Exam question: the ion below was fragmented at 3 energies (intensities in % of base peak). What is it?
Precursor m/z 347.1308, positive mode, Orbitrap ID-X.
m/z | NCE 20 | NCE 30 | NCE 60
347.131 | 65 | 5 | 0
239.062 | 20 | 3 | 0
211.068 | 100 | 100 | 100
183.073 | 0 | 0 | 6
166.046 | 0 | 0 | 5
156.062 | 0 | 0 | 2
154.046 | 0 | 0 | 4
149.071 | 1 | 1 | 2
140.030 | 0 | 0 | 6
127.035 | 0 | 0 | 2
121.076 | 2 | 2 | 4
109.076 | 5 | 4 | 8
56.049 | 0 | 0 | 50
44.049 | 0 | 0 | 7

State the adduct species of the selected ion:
[M+H]+
Formula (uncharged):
C17H16F2N4O2
Molecular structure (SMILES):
Cc1ccnc(NC(=O)CN2CCN(c3ccc(F)c(F)c3)C2=O)c1
